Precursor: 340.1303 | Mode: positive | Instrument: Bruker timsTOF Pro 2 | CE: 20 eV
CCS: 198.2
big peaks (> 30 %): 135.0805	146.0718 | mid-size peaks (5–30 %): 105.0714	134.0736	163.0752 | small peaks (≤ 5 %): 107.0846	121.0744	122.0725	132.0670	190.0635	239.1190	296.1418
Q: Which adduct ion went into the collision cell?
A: [M+H]+
Q: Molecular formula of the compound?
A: C18H17N3O4
Q: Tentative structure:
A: Cc1ccc(C)c(OCC(=O)Nc2cccc(-c3noc(=O)[nH]3)c2)c1
